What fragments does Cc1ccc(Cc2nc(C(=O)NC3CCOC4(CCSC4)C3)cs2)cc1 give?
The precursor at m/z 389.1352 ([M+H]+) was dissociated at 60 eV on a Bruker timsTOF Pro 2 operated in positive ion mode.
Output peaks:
216.048 59
148.035 32
105.070 100
97.011 14
93.070 13
91.054 10
79.054 16
77.039 19
Collision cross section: 202.3
